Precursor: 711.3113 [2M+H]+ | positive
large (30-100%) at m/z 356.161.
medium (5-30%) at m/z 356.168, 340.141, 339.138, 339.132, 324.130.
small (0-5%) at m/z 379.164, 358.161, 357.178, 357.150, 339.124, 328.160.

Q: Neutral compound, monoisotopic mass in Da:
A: 355.1532
Q: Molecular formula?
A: C19H21N3O4
Q: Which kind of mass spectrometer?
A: Bruker timsTOF Pro 2
Q: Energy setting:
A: 20 eV
Q: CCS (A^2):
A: 273.3
